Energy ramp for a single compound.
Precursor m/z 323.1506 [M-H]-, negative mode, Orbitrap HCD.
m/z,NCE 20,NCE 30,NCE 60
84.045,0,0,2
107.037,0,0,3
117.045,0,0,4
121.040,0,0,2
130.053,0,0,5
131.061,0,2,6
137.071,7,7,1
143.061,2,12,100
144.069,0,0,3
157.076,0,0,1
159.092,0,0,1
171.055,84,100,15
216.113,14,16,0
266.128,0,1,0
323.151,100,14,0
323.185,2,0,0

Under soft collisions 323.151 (C18H19N4O2-) leads; under hard collisions 143.061 (C9H7N2-) leads.
- Major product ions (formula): 216.113 C12H14N3O-; 171.055 C10H7N2O-; 143.061 C9H7N2-
- Molecular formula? C18H20N4O2
- Enter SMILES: COc1ncccc1CN(C)C(=O)CCc1nc2ccccc2[nH]1
- Structure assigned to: 3-(1H-1,3-BENZODIAZOL-2-YL)-N-[(2-METHOXYPYRIDIN-3-YL)METHYL]-N-METHYLPROPANAMIDE
